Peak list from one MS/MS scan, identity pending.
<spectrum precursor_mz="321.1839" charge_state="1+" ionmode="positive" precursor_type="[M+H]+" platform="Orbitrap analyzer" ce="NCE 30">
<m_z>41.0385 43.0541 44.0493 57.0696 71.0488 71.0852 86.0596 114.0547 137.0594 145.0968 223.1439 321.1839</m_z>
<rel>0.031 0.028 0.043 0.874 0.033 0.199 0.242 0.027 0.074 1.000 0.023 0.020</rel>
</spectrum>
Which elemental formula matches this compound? C14H28N2O4S
Suggested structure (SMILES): C1CN(S(=O)(=O)CC(C(C)C)C(C)C)CC(C(=O)NC)O1
